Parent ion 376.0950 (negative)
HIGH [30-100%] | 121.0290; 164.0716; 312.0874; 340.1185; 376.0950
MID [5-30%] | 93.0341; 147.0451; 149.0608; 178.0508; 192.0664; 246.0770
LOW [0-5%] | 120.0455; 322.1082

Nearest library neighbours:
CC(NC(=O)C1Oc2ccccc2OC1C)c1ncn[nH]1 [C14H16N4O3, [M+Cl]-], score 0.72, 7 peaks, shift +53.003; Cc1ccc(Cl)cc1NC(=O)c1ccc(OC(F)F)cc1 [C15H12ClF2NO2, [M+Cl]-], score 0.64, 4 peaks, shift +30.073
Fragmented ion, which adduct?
[M+Cl]-
Which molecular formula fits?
C19H19NO5
Precursor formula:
C19H19ClNO5-
Q: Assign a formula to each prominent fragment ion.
340.1185 C19H18NO5-, 312.0874 C17H14NO5-, 192.0664 C10H10NO3-, 164.0716 C9H10NO2-, 121.0290 C7H5O2-
Candidate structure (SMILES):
COC(=O)c1ccc(C(=O)NCC2(O)CCOc3ccccc32)cc1
Which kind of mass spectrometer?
Orbitrap ID-X, MSn scans merged into one pseudo-MS2
Which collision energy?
NCE 15/20/40/60 merged
